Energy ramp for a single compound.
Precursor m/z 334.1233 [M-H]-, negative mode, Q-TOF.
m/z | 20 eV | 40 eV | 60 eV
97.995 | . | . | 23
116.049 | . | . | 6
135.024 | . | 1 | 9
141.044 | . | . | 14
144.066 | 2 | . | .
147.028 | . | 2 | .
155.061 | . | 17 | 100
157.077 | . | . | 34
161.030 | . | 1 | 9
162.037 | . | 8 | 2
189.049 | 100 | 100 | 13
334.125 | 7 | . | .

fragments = 189.049 C10H9N2S-; 97.995 C3H2N2S-
formula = C16H21N3O3S
smiles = n1cc(-c2ccccc2C)sc1NC(=O)NC(CO)CCOC
